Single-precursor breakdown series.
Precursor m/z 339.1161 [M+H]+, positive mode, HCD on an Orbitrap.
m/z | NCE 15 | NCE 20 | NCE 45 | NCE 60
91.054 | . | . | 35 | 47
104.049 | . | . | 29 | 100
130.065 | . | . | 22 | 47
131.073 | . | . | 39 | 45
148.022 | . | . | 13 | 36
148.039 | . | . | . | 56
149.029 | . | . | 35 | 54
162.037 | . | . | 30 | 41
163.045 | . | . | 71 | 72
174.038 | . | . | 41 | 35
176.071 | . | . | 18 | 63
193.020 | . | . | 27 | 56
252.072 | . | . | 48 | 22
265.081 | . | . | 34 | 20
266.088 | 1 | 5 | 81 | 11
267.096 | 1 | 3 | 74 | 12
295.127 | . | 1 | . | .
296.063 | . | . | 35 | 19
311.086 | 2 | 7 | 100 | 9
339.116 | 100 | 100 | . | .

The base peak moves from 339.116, C19H19N2O2S+, at the lowest energy to 104.049, C7H6N+, at the highest.
FRAGMENTS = 311.086 C17H15N2O2S+; 296.063 C16H12N2O2S+; 267.096 C16H15N2S+; 266.088 C16H14N2S+; 265.081 C16H13N2S+; 252.072 C15H12N2S+; 176.071 C10H10NO2+; 174.038 C10H8NS+
FORMULA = C19H18N2O2S
CLASS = Organic nitrogen compounds > Organonitrogen compounds > Amines
SMILES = CCOC(=O)c1ccc(N(C)c2csc(-c3ccccc3)n2)cc1
NAME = Neuropathiazol
